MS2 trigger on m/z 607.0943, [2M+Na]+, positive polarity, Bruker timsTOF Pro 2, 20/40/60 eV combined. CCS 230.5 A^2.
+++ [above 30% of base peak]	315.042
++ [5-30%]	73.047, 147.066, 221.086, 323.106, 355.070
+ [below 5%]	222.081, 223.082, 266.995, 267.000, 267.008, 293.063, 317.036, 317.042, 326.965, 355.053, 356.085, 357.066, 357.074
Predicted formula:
C13H12N2O4S
